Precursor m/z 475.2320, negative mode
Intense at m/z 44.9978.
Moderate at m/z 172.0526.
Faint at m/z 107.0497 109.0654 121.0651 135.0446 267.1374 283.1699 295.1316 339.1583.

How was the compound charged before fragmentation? [M+HCOO]-
Monoisotopic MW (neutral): 430.2355
Provide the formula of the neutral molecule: C25H34O6
Which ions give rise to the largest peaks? 172.0526 C11H8O2-; 135.0446 C8H7O2-; 109.0654 C7H9O-; 107.0497 C7H7O-; 44.9978 CHO2-
SMILES: CCCC1OC2CC3C4CCC5=CC(=O)C=CC5(C)C4C(O)CC3(C)C2(C(=O)CO)O1
Give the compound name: budesonide
MS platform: Orbitrap ID-X
Collision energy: NCE 60%
